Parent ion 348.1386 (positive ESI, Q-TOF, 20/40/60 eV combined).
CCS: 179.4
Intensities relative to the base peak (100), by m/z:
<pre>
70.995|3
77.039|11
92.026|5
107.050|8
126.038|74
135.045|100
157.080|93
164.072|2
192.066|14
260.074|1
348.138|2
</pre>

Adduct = [M+H]+
Formula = C17H21N3O3S
Smiles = CCc1nc(CN(C)C(=O)CNC(=O)c2ccc(OC)cc2)cs1
